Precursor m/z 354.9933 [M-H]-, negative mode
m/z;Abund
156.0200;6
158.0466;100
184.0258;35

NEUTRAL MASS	356.0021
FORMULA	C14H9BrN6O
CLASS	N-phenylureas
SMILES	N#Cc1ccc(NC(=O)Nc2ccccc2Br)c2n[nH]nc12
INSTRUMENT	Orbitrap ID-X
COLLISION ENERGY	NCE 20
